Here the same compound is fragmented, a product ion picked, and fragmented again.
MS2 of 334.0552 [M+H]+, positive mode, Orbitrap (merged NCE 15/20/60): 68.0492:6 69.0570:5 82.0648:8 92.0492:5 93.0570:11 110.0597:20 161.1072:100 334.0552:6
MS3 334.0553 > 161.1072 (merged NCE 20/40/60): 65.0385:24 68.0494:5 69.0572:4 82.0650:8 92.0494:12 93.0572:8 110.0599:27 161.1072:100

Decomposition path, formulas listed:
C15H17BrN3O+ -(C5H4BrNO)-> C10H13N2+
1. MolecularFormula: C15H16BrN3O
2. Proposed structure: Brc1cnccc1OC1CCN(Cc2ccccn2)C1
3. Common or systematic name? 3-bromo-4-({1-[(pyridin-2-yl)methyl]pyrrolidin-3-yl}oxy)pyridine
